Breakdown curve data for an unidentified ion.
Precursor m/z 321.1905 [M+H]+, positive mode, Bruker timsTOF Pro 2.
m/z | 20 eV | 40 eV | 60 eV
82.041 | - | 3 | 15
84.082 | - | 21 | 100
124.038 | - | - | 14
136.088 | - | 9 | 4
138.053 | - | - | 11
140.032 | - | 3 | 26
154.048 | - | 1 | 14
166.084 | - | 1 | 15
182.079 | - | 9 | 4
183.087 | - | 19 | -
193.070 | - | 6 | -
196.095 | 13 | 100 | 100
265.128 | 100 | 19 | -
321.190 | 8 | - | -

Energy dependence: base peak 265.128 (C10H16F3N4O+) at low CE -> 196.095 (C8H13F3NO+) at high CE.
Assign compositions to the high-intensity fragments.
265.128 C10H16F3N4O+; 196.095 C8H13F3NO+; 166.084 C7H11F3N+; 154.048 C5H7F3NO+; 140.032 C4H5F3NO+; 138.053 C5H7F3N+; 124.038 C4H5F3N+; 84.082 C5H10N+
Identify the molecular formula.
C14H23F3N4O
Propose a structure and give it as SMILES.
CC1(C)CN(Cc2ncnn2C(C)(C)C)CC(C(F)(F)F)O1
